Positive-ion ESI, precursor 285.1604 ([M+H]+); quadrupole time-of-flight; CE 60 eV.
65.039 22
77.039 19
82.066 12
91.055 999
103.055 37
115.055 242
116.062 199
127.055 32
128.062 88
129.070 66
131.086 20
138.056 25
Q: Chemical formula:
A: C17H20N2O2
Q: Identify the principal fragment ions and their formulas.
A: 129.070 C10H9+; 128.062 C10H8+; 127.055 C10H7+; 116.062 C9H8+; 115.055 C9H7+; 103.055 C8H7+; 91.055 C7H7+
Q: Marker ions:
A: 91.055 = benzyl/tropylium
Q: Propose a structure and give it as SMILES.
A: CC(C)c1ocnc1C(=O)NC1CC(c2ccccc2)C1
